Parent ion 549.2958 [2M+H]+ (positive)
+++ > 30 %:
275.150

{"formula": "C14H18N4O2", "fragments": "275.150 C14H19N4O2+", "instrument": "Bruker timsTOF Pro 2", "collision_energy": "20 eV", "ccs": "222.6"}
